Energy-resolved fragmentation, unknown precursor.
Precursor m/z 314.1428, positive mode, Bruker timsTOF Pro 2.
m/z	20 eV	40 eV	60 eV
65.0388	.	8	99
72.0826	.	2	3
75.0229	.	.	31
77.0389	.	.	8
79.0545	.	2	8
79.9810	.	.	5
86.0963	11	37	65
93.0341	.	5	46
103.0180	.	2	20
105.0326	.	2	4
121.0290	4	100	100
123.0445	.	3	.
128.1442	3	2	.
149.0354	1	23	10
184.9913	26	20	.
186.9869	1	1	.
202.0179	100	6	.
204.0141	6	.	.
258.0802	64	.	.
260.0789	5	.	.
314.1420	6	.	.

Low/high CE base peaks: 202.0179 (C7H8NO4S+) / 121.0290 (C7H5O2+).
- Adduct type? [M+H]+
- Interpreted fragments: 258.0802 C11H16NO4S+, 202.0179 C7H8NO4S+, 184.9913 C7H5O4S+, 121.0290 C7H5O2+, 103.0180 C7H3O+, 93.0341 C6H5O+, 86.0963 C5H12N+, 75.0229 C6H3+
- Which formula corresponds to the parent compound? C15H23NO4S
- Please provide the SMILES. CC(C)CN(CC(C)C)S(=O)(=O)c1ccc(C(=O)O)cc1
